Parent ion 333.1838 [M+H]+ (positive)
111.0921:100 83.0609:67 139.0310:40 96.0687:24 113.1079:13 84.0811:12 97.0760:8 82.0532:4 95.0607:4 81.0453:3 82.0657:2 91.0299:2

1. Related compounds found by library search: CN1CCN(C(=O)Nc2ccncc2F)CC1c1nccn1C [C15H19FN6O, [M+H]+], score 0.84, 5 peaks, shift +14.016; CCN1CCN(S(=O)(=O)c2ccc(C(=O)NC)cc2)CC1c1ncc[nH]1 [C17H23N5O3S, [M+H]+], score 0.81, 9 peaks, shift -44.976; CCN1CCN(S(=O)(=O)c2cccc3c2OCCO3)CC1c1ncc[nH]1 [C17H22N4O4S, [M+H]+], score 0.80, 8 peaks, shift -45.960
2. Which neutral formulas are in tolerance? C8H23ClF2N10 (+0.4 ppm), C18H25ClN4 (-0.8 ppm), C16H21FN6O (+1.3 ppm), C16H29O5P (+3.8 ppm), C21H23F3 (+4.0 ppm); 34 CHNOPSFCl formulas within 10 ppm
3. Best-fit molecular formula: C16H21FN6O
4. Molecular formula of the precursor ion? C16H22FN6O+
5. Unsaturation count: 9
6. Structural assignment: CCN1CCN(C(=O)Nc2ccncc2F)CC1c1nccn1C
7. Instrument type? Bruker timsTOF Pro 2
8. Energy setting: 60 eV
9. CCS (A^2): 176.3
